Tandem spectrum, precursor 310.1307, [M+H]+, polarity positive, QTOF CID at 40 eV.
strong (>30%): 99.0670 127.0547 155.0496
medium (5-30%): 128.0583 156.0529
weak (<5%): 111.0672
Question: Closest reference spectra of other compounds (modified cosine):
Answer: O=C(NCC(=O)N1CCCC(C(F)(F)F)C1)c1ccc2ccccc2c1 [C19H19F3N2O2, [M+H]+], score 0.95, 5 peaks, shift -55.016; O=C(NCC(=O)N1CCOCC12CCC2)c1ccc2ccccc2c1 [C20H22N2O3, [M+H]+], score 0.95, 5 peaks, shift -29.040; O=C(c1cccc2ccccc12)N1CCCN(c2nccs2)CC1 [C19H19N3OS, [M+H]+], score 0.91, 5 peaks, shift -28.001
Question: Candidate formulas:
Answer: C10H21Cl2N7 (-0.4 ppm), C16H15N5O2 (+2.7 ppm), C10H17F2N5O4 (-4.6 ppm), C7H18F3N5O5 (-8.3 ppm); 32 CHNOPSFCl formulas within 10 ppm
Question: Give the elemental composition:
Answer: C16H15N5O2
Question: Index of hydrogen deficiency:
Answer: 12
Question: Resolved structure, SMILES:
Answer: Cc1nc(NC(=O)CNC(=O)c2ccc3ccccc3c2)n[nH]1
